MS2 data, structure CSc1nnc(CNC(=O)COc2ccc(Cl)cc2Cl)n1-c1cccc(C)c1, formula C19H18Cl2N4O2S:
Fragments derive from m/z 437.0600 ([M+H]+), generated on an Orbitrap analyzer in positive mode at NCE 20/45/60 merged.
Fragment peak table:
105.070 (205)
118.065 (122)
131.073 (150)
145.076 (321)
170.071 (119) C10H8N3+
171.079 (104)
174.971 (104) C7H5Cl2O+
191.064 (276)
203.051 (223)
204.059 (237) C10H10N3S+
206.075 (239) C10H12N3S+
218.075 (999) C11H12N3S+
219.082 (130) C11H13N3S+
233.086 (787) C11H13N4S+
245.062 (210)
437.059 (540) C19H19Cl2N4O2S+
